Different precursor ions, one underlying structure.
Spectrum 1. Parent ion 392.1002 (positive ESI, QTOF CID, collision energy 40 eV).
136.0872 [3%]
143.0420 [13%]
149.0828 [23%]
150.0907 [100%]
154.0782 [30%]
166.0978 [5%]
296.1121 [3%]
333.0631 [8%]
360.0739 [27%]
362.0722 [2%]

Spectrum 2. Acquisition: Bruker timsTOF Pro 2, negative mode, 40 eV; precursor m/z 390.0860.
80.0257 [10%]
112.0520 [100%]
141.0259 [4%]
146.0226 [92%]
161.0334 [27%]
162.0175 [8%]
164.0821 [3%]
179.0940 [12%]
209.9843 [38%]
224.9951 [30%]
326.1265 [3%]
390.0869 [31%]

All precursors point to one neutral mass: 391.0929 from 392.1002 as [M+H]+, 391.0933 from 390.0860 as [M-H]-.
What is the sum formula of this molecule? C14H16F3N5O3S. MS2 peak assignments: from the [M-H]- precursor, 224.9951 C6H4F3N2O2S-; 209.9843 C6H3F3NO2S-; 179.0940 C8H11N4O-; 146.0226 C6H3F3N-; 112.0520 C4H6N3O-. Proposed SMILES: COCc1nc2n(n1)CCCC2NS(=O)(=O)c1ccc(C(F)(F)F)nc1.
